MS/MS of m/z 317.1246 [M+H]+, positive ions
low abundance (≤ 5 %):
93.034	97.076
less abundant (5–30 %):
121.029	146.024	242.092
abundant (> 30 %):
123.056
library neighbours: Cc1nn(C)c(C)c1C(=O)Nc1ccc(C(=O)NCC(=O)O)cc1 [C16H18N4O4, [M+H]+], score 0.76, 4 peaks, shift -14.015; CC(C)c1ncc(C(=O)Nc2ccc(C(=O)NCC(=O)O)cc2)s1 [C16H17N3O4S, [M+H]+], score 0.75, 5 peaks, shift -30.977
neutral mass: 316.1172
formula: C15H16N4O4
name: 2-{[4-(1,3-dimethyl-1H-pyrazole-5-amido)phenyl]formamido}acetic acid
smiles: Cc1cc(C(=O)Nc2ccc(C(=O)NCC(=O)O)cc2)n(C)n1
instrument: Bruker timsTOF Pro 2
collision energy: 40 eV
ccs: 187.2
